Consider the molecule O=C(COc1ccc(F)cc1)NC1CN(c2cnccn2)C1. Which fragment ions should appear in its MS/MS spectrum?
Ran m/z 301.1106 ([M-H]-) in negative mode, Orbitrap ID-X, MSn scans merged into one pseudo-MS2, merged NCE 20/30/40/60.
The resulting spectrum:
Mz: 41.0031 i: 21
Mz: 49.0082 i: 5
Mz: 50.0035 i: 5
Mz: 63.0240 i: 7
Mz: 83.0302 i: 2
Mz: 90.0349 i: 11
Mz: 91.0189 i: 20
Mz: 95.0292 i: 4
Mz: 110.0412 i: 93
Mz: 111.0250 i: 100
Mz: 134.0411 i: 14
Mz: 136.0566 i: 22
Mz: 168.0460 i: 45
Mz: 243.1044 i: 7
Mz: 301.1098 i: 4
